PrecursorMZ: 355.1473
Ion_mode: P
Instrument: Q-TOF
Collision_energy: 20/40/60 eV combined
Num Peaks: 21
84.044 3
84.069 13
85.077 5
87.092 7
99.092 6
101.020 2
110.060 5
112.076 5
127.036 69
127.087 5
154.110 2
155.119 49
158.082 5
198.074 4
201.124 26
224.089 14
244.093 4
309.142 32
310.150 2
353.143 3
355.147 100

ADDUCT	[M+H]+
NEUTRAL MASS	354.1391
PRECURSOR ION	C17H21F2N2O4+
FRAGMENTS	309.142 C16H19F2N2O2+, 224.089 C12H12F2NO+, 201.124 C9H17N2O3+, 155.119 C8H15N2O+, 127.036 C7H5F2+, 99.092 C5H11N2+, 87.092 C4H11N2+, 84.069 C4H8N2+
NEUTRAL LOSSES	CH2O2 (formic acid (or H2O + CO)) to 309.142
FORMULA	C17H20F2N2O4
RDBE	8
GROUPS	carboxylic acid, amide, tertiary amine, benzene ring, piperazine, aryl fluoride
NAME	3-{4-[2-(2,3-difluorophenyl)acetyl]piperazin-1-yl}oxolane-3-carboxylic acid
SMILES	c1cc(F)c(F)c(CC(=O)N2CCN(C3(C(=O)O)CCOC3)CC2)c1
